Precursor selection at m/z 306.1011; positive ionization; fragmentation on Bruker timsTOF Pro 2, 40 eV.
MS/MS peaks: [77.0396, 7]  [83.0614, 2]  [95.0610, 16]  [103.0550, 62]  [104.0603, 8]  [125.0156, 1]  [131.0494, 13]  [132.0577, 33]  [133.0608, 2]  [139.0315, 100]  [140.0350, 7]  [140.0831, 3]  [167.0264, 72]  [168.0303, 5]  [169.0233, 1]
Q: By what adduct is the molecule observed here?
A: [M+H]+
Q: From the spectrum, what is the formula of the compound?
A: C15H16ClN3O2
Q: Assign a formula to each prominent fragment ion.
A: 167.0264 C9H8ClO+, 140.0831 C6H10N3O+, 139.0315 C8H8Cl+, 131.0494 C9H7O+, 103.0550 C8H7+, 95.0610 C5H7N2+, 77.0396 C6H5+
Q: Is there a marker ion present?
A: 77.0396 = phenyl
Q: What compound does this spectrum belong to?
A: N-(8-chloro-3,4-dihydro-2H-1-benzopyran-4-yl)-2-(4-methyl-1H-pyrazol-1-yl)acetamide
Q: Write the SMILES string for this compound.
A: Cc1cnn(CC(=O)NC2CCOc3c(Cl)cccc32)c1
